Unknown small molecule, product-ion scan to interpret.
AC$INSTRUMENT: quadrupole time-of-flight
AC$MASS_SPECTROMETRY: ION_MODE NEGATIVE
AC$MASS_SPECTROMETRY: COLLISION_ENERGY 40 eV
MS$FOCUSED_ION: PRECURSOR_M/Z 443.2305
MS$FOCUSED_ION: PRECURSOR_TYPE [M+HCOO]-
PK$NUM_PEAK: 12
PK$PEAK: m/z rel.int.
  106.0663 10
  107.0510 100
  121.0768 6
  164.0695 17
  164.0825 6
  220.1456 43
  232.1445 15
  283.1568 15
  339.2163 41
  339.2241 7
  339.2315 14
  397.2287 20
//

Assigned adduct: [M+HCOO]-. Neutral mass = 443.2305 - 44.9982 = 398.2323 Da.
Taking C22H30N4O3 from the 58 candidates at 10 ppm (+1.3 ppm error, RDBE 10).
Here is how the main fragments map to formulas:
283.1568 C16H19N4O-, loss of C7H12O4
232.1445 C13H18N3O-, loss of C10H13NO4
220.1456 C12H18N3O-, loss of C11H13NO4
164.0825 C8H10N3O-, loss of C15H21NO4
121.0768 C7H9N2-, loss of C16H22N2O5
107.0510 C7H7O-, loss of C16H24N4O4
106.0663 C7H8N-, loss of C16H23N3O5
Confirmed: Cc1ccccc1OCC(=O)NCC1CC(=O)N(C(C)(C)C)C1c1cnn(C)c1 (C22H30N4O3).
